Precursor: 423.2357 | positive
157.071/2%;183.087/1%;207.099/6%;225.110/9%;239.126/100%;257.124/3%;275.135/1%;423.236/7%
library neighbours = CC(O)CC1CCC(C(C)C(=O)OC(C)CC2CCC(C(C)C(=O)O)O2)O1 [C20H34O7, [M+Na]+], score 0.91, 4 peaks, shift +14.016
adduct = [M+Na]+
neutral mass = 400.2461
formula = C21H36O7
class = Organic acids and derivatives > Carboxylic acids and derivatives > Dicarboxylic acids and derivatives
groups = carboxylic acid, ester, alcohol
name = Bonactin
smiles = CCC(O)CC1CCC(C(C)C(=O)OC(C)CC2CCC(C(C)C(=O)O)O2)O1
main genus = Streptomyces
instrument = Orbitrap ID-X
collision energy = 45% (normalized)
